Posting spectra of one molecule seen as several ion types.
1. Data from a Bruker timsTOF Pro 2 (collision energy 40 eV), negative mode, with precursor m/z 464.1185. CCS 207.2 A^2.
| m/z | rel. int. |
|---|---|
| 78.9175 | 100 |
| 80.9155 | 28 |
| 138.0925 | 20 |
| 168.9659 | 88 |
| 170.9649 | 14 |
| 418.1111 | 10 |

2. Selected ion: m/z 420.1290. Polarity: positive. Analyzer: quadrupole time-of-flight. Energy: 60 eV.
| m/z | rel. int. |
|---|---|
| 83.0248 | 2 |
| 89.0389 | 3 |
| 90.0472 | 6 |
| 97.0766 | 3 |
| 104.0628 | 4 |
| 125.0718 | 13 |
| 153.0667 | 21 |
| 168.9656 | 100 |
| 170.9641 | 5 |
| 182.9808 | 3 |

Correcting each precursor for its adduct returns 419.1203 from 464.1185 as [M+HCOO]-, 419.1217 from 420.1290 as [M+H]+.
FORMULA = C20H26BrN3O2
FRAGMENTS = from the [M+HCOO]- precursor, 418.1111 C20H25BrN3O2-; 168.9659 C7H6Br-; 138.0925 C8H12NO-; 78.9175 Br-
SMILES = Cc1noc(CCCC(=O)NC2(Cc3ccc(Br)cc3)CCCCC2)n1
